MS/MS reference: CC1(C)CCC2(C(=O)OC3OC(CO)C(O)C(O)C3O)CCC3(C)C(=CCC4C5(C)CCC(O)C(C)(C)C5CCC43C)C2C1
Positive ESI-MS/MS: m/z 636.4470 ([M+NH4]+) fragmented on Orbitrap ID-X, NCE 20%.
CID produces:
# S, > 30 %
439.3563 [C30H47O2+] / 191.1792 [C14H23+] / 411.3622 [C29H47O+]
# M, 5–30 %
249.1847 [C16H25O2+] / 180.0866 / 203.1795 [C15H23+] / 393.3508 [C29H45+] / 217.1948 [C16H25+]
# W, ≤ 5 %
205.1953 [C15H25+]
